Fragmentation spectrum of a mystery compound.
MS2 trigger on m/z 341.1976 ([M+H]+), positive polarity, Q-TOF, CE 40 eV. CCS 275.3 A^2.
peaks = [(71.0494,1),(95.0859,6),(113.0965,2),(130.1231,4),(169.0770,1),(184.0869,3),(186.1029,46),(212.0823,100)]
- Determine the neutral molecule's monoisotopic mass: 340.1899
- Composition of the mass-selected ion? C19H25N4O2+
- Which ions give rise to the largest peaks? 212.0823 C12H10N3O+, 186.1029 C11H12N3+, 95.0859 C7H11+
- What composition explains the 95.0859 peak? C7H11+
- Neutral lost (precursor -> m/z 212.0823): C7H15NO
- Assigned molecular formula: C19H24N4O2
- Calculate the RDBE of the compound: 10
- What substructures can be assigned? urea, benzene ring, pyrimidine
- Compound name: 3-[4-(4-methylpyrimidin-2-yl)phenyl]-1-[2-(oxan-2-yl)ethyl]urea
- SMILES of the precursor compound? Cc1ccnc(-c2ccc(NC(=O)NCCC3CCCCO3)cc2)n1
